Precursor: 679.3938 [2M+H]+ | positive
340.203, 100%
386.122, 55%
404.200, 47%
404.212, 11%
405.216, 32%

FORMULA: C20H25N3O2
INSTRUMENT: Bruker timsTOF Pro 2
COLLISION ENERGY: 20 eV
CCS: 248.8
